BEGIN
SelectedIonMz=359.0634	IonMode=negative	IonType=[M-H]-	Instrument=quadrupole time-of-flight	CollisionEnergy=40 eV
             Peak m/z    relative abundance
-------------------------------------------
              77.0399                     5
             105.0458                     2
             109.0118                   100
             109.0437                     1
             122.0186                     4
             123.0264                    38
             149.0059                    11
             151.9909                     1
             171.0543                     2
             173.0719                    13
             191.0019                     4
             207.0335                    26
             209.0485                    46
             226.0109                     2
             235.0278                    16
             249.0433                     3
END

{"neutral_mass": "360.0699", "formula": "C18H17ClN2O2S", "fragments": "209.0485 C10H10ClN2O-; 123.0264 C7H7S-; 109.0118 C6H5S-", "groups": "amide; lactam; thioether; benzene ring; aryl chloride", "smiles": "O=C(CSc1ccccc1)Nc1cc(N2CCCC2=O)ccc1Cl"}
